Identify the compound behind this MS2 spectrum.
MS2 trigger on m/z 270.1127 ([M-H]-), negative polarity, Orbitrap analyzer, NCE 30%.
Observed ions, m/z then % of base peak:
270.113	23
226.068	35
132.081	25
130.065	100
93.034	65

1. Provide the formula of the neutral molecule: C16H17NO3
2. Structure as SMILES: C1Cc2c(cccc2C(=O)O)CN1Cc1occc1C
